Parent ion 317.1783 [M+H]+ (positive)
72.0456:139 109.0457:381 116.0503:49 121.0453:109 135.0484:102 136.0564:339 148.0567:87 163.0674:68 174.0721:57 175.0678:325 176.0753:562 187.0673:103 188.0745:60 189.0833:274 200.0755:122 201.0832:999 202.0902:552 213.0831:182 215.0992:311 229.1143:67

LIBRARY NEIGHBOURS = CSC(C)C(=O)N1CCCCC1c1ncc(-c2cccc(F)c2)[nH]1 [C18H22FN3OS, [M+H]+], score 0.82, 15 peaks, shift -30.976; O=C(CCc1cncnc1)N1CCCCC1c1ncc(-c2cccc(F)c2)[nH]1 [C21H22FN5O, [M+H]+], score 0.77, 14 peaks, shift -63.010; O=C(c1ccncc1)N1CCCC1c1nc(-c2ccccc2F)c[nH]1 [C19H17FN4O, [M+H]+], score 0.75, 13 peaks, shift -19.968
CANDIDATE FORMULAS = C14H22F2N4O2 (-0.2 ppm), C17H21FN4O (+3.4 ppm), C17H24N4S (-3.6 ppm), C16H29ClN2S (-9.4 ppm); 24 CHNOPSFCl formulas within 10 ppm
FORMULA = C17H21FN4O
FRAGMENTS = 215.0992 C13H12FN2+, 213.0831 C13H10FN2+, 202.0902 C12H11FN2+, 201.0832 C12H10FN2+, 189.0833 C11H10FN2+, 176.0753 C10H9FN2+, 175.0678 C10H8FN2+, 109.0457 C7H6F+
SMILES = CN(C)C(=O)N1CCCCC1c1nc(-c2cccc(F)c2)c[nH]1
INSTRUMENT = Bruker timsTOF Pro 2
COLLISION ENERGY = 60 eV
CCS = 174.6
